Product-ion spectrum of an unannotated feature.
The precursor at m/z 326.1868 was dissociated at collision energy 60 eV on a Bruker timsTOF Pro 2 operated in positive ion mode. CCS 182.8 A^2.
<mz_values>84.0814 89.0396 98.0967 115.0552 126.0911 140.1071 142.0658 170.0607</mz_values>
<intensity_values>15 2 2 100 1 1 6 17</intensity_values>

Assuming [M+H]+, subtracting the adduct gives 326.1868 - 1.0073 = 325.1795 Da for the neutral.
There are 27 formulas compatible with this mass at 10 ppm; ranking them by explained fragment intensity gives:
C19H23N3O2 +1.5 ppm, 100%
C14H21F2N7 -9.6 ppm, 100%
C15H19N9 +9.8 ppm, 100%
Fragment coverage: C19H23N3O2 equals C15H19N9. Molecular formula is C19H23N3O2 (+1.5 ppm, RDBE 10).
Interpreting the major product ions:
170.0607 C11H8NO+, loss of C8H16N2O
142.0658 C10H8N+, loss of C9H16N2O2
84.0814 C5H10N+, loss of C14H14N2O2; tetrahydropyridinium (piperidine type)
Substructure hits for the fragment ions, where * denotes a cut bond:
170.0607 *C(=O)c1ccc(-c2ccccc2)[nH]1
142.0658 *c1ccc(-c2ccccc2)[nH]1
84.0814 *C1CCN(*)CC1
The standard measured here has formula C19H23N3O2 and structure CCC(=O)NC1CCN(C(=O)c2ccc(-c3ccccc3)[nH]2)CC1.
